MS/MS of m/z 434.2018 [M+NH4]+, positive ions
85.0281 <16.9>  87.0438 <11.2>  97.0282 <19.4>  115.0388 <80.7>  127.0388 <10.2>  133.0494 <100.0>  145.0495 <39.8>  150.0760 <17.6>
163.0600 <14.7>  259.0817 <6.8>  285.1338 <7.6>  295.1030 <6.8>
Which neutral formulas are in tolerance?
C11H23F3N10O2S (+0.4 ppm), C19H28O10 (-0.7 ppm), C14H25FN10S2 (-2.3 ppm), C17H28ClF3N2O4 (-2.4 ppm), C14H22F2N10OS (+3.1 ppm); 72 CHNOPSFCl formulas within 5 ppm
Elemental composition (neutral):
C19H28O10
Product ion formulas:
145.0495 C6H9O4+, 133.0494 C5H9O4+, 115.0388 C5H7O3+
From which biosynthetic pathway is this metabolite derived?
Shikimates and Phenylpropanoids; Phenylethanoids (C6-C2)
Tentative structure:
OCC1(O)COC(OCC2OC(OCCc3ccccc3)C(O)C(O)C2O)C1O
What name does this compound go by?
Icariside D1
Which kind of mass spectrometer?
Orbitrap ID-X
Collision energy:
NCE 20%
